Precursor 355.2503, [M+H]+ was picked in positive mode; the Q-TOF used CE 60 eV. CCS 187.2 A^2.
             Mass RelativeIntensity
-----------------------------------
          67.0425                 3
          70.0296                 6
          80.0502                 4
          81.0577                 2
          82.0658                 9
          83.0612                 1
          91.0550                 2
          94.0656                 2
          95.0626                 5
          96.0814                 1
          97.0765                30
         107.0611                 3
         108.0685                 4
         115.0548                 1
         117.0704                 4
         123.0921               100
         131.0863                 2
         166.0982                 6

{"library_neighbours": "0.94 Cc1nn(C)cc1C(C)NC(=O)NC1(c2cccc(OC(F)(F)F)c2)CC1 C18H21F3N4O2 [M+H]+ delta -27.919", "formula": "C21H30N4O", "fragments": "166.0982 C8H12N3O+, 123.0921 C7H11N2+, 117.0704 C9H9+, 108.0685 C6H8N2+, 97.0765 C5H9N2+, 95.0626 C5H7N2+, 80.0502 C5H6N+, 70.0296 C3H4NO+", "smiles": "Cc1nn(C)cc1C(C)NC(=O)NCC1CC(C(C)C)c2ccccc21", "name": "1-[1-(1,3-dimethyl-1H-pyrazol-4-yl)ethyl]-3-{[(1R,3S)-3-(propan-2-yl)-2,3-dihydro-1H-inden-1-yl]methyl}urea"}
